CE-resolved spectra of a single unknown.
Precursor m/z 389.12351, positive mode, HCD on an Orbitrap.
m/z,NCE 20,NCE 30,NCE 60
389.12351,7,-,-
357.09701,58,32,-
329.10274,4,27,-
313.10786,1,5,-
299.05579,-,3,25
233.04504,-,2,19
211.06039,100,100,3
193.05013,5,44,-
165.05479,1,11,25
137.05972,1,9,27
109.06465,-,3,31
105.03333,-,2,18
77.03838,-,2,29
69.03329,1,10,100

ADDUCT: [M+H]+
FORMULA: C20H20O8
CLASS: Organic oxygen compounds > Organooxygen compounds > Carbonyl compounds
SMILES: CC=Cc1occ(C(=O)c2c(OC)cc(OC)cc2C(=O)OC)c(=O)c1OC
NAME: 3-O-methylfunicone
REPORTED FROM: Talaromyces pinophilus
